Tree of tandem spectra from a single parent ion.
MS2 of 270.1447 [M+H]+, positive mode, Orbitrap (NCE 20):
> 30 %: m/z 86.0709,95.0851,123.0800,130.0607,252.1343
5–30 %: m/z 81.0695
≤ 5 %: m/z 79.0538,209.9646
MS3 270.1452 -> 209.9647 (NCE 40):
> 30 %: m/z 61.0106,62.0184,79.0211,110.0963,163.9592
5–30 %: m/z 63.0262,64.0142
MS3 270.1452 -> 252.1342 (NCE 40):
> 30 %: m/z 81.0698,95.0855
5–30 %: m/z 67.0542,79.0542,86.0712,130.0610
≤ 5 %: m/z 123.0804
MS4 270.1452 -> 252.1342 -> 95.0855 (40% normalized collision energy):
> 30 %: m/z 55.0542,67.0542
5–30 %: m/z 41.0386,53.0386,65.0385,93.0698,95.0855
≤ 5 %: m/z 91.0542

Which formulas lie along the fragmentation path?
C12H20N3O4+ -(H2O)-> C12H18N3O3+ -(C5H7N3O3)-> C7H11+
Formula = C12H19N3O4
Name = 2-(1-hydroxycyclohexyl)-N-[2-(5-oxo-2,5-dihydro-1,2,4-oxadiazol-3-yl)ethyl]acetamide
Smiles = O=C(CC1(O)CCCCC1)NCCc1nc(=O)o[nH]1
